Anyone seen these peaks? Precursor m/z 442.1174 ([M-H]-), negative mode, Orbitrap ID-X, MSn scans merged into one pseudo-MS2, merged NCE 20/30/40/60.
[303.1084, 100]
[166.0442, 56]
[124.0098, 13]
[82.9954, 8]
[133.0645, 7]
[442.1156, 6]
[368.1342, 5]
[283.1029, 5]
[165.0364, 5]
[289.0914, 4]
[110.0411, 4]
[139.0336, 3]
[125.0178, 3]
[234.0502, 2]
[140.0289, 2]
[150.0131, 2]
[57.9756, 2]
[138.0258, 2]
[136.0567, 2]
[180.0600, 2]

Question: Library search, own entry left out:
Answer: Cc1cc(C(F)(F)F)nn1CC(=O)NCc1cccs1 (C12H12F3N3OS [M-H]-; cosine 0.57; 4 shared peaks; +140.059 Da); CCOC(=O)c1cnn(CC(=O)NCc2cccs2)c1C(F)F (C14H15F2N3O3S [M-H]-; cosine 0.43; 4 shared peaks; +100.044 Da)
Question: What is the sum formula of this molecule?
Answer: C21H22FN5OS2
Question: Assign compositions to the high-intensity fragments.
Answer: 303.1084 C15H16FN4S-; 166.0442 C7H8N3S-; 165.0364 C7H7N3S-; 133.0645 C7H7N3-; 82.9954 C4H3S-
Question: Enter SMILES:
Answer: O=C(CSc1cc(N2CCN(c3ccccc3F)CC2)ncn1)NCc1cccs1
